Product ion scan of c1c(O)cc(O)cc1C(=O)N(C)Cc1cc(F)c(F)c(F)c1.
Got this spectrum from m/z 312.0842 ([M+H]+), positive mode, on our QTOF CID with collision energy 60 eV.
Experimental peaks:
idx	M/Z	Abund
1	75.0227	2
2	81.0339	7
3	95.0295	11
4	109.0288	4
5	119.0106	14
6	125.0202	37
7	135.0315	3
8	145.0266	100
